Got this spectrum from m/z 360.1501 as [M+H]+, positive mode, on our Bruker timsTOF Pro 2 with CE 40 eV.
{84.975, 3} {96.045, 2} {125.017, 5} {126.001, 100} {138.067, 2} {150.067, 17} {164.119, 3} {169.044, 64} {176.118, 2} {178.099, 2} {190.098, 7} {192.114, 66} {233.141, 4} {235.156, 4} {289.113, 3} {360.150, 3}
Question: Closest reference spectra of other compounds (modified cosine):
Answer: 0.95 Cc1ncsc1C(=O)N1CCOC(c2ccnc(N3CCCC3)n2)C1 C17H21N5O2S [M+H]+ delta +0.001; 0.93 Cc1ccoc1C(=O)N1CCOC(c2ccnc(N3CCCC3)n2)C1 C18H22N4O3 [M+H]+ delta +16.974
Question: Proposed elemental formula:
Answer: C17H21N5O2S
Question: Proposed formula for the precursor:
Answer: C17H22N5O2S+
Question: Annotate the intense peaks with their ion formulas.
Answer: 235.156 C12H19N4O+; 233.141 C12H17N4O+; 192.114 C10H14N3O+; 190.098 C10H12N3O+; 169.044 C7H9N2OS+; 150.067 C7H8N3O+; 126.001 C5H4NOS+; 125.017 C5H5N2S+
Question: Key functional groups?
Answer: amide; morpholine; pyrrolidine; pyrimidine
Question: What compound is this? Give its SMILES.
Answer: Cc1nscc1C(=O)N1CCOC(c2ccnc(N3CCCC3)n2)C1
